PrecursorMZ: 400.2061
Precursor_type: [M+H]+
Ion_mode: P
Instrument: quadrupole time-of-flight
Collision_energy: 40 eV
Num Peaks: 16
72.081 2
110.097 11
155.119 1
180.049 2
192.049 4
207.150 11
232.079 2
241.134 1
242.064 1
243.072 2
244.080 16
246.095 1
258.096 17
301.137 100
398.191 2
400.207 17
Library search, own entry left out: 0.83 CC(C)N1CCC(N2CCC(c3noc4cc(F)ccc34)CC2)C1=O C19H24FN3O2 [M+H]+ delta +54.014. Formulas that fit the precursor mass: C19H30FN3O3S (-0.9 ppm), C13H31FN7O2PS (+1.7 ppm), C22H29N3O2S (+1.9 ppm), C14H27F6N3O3 (+7.9 ppm), C18H30F4NO2P (+9.5 ppm); 77 CHNOPSFCl formulas within 10 ppm. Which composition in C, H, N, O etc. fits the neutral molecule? C22H29N3O2S. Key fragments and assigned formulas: 301.137 C17H21N2OS+, 258.096 C15H16NOS+, 244.080 C14H14NOS+, 207.150 C12H19N2O+, 110.097 C7H12N+. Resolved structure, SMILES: COc1ccccc1-c1csc(C2CCN(C3CCN(C(C)C)C3=O)CC2)n1.
